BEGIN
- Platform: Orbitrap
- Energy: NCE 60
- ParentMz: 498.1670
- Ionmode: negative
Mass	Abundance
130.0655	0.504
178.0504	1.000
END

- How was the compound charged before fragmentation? [M+HCOO]-
- What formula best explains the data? C27H23N3O4
- What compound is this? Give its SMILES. Cc1ccccc1NC(=O)C1CCc2ccccc2N1C(=O)c1ccc2c(c1)C(=O)N(C)C2=O
